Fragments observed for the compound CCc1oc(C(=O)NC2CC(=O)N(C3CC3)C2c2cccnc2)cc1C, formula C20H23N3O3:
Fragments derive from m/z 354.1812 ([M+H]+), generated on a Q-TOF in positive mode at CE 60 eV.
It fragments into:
173.108:23[C11H13N2+] 158.085:19[C10H10N2+] 145.077:63[C9H9N2+] 144.069:42[C9H8N2+] 137.060:73[C8H9O2+] 118.066:77[C8H8N+] 117.058:100[C8H7N+] 91.055:62[C7H7+]
CCS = 196.9
